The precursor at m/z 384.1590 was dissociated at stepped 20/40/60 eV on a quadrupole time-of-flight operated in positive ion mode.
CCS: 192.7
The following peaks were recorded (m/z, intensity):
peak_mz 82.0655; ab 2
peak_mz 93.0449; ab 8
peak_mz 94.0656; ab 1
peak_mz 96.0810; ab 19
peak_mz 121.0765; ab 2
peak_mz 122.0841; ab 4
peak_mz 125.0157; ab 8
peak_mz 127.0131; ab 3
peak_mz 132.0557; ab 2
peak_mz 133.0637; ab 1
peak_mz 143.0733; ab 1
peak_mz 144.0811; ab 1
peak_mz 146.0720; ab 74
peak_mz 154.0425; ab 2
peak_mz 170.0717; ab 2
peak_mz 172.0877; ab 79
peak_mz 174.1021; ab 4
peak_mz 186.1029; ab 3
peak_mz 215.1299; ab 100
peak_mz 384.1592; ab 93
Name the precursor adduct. [M+H]+. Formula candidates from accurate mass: C20H22ClN5O (+1.1 ppm), C12H20F3N7O4 (-3.0 ppm), C10H22FN9O4S (+4.6 ppm), C11H25ClF3N5O4 (-7.8 ppm), C9H25F3N7O2PS (+9.7 ppm); 97 CHNOPSFCl formulas within 10 ppm. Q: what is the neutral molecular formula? C20H22ClN5O. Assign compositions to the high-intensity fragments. 215.1299 C12H15N4+; 172.0877 C10H10N3+; 146.0720 C8H8N3+; 125.0157 C7H6Cl+; 96.0810 C6H10N+. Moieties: amide, tertiary amine, benzene ring, pyridine, piperidine, aryl chloride. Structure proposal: O=C(CN1CCCC(c2nnc3ccccn23)C1)NCc1cccc(Cl)c1. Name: N-[(3-chlorophenyl)methyl]-2-(3-{[1,2,4]triazolo[4,3-a]pyridin-3-yl}piperidin-1-yl)acetamide.
